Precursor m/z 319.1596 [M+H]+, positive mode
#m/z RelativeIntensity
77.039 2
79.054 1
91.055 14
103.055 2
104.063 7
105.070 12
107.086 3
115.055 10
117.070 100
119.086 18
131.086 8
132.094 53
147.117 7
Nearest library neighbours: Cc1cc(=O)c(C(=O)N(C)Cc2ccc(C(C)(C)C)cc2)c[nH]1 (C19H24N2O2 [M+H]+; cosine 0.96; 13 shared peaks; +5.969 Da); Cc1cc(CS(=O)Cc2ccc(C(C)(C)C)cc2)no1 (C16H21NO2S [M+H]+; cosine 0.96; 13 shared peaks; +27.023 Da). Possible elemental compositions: C13H23FN4O2S (-0.8 ppm), C8H24ClFN8S (+1.9 ppm), C16H22N4OS (+2.8 ppm); 33 CHNOPSFCl formulas within 10 ppm. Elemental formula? C16H22N4OS. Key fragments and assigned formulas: 132.094 C10H12+, 119.086 C9H11+, 117.070 C9H9+. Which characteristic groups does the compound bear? amide, thioether, benzene ring. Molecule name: 2-(3-{[(4-tert-butylphenyl)methyl]sulfanyl}-5-methyl-4H-1,2,4-triazol-4-yl)acetamide. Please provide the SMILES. Cc1nnc(SCc2ccc(C(C)(C)C)cc2)n1CC(N)=O. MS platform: Bruker timsTOF Pro 2. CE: 60 eV. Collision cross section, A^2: 176.3.
